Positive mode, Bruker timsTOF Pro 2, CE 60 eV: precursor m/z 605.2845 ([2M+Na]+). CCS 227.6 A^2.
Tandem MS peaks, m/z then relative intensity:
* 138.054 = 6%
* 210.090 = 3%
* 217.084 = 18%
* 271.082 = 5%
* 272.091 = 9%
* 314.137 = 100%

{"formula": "C16H21NO4", "smiles": "CC(C)Oc1ccccc1CC(=O)N1CCCC1C(=O)O"}
